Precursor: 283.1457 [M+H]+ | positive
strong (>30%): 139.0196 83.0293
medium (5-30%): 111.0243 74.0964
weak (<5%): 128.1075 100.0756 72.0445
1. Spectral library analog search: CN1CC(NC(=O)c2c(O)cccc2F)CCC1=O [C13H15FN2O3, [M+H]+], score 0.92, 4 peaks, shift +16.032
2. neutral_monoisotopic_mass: 282.1380
3. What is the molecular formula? C14H19FN2O3
4. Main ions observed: 139.0196 C7H4FO2+; 111.0243 C6H4FO+; 100.0756 C5H10NO+; 83.0293 C5H4F+; 74.0964 C4H12N+
5. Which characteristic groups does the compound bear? amide, phenol, benzene ring, aryl fluoride
6. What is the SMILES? CCN(CC)C(=O)CCNC(=O)c1ccc(F)cc1O
7. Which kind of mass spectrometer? Bruker timsTOF Pro 2
8. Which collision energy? 60 eV
9. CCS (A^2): 165.2
